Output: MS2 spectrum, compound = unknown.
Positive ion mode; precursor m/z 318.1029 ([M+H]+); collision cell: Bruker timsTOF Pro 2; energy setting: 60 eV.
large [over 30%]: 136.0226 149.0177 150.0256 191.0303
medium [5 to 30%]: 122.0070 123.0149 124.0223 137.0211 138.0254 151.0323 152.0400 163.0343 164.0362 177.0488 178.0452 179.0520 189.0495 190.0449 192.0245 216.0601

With [M+H]+ as the ion type, we get M = 318.1029 - 1.0073 = 317.0956.
Exam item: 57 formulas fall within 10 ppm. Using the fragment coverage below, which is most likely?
C8H14F3N5O5 +2.9 ppm, 93%
C14H15N5O2S +3.1 ppm, 90%
C9H16ClN9S +5.8 ppm, 91%
Fragment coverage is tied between C14H15N5O2S and C8H14F3N5O5; the assignment is C14H15N5O2S (+3.1 ppm, RDBE 10).
Main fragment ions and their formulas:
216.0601 C11H10N3S+, loss of C3H6N2O2
192.0245 C8H6N3OS+, loss of C6H10N2O
191.0303 C9H7N2OS+, loss of C5H9N3O
190.0449 C9H8N3S+, loss of C5H8N2O2
189.0495 C10H9N2S+, loss of C4H7N3O2
178.0452 C8H8N3S+, loss of C6H8N2O2
163.0343 C8H7N2S+, loss of C6H9N3O2
150.0256 C7H6N2S+, loss of C7H10N3O2
149.0177 C7H5N2S+, loss of C7H11N3O2
Structural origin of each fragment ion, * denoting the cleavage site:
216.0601 *C1CC(*)N(c2ncnc3sc(C)cc23)C1
178.0452 *CN(*)c1ncnc2sc(C)cc12
150.0256 *c1ncnc2sc(C)cc12
149.0177 *c1ncnc2sc(C)cc12
Output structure Cc1cc2c(N3CC(O)CC3c3nnc(C)o3)ncnc2s1, formula C14H15N5O2S.
